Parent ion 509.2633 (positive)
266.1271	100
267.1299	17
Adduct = [2M+Na]+
Formula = C14H17N3O
Precursor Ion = C28H34N6NaO2+
Fragments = 266.1271 C14H17N3NaO+
Instrument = Bruker timsTOF Pro 2
Collision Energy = 40 eV
Ccs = 241.3
